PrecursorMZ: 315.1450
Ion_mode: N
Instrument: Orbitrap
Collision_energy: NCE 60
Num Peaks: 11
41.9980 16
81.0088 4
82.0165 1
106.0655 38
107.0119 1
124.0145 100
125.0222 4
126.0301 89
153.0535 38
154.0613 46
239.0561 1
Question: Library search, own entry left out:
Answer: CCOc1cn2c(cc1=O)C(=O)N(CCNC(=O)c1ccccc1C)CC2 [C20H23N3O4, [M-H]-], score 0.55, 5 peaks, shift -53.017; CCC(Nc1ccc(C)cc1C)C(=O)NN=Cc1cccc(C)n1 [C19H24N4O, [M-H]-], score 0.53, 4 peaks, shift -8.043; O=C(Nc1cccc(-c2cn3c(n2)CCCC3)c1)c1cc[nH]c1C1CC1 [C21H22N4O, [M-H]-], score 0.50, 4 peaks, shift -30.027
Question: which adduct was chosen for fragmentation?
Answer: [M-H]-
Question: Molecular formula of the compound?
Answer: C16H20N4O3
Question: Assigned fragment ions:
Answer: 154.0613 C6H8N3O2-; 153.0535 C6H7N3O2-; 106.0655 C7H8N-; 41.9980 CNO-
Question: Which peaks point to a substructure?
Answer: 41.9980 = cyanate
Question: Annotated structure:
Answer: CCOc1ncc(NC(=O)Nc2ccccc2C)c(OCC)n1
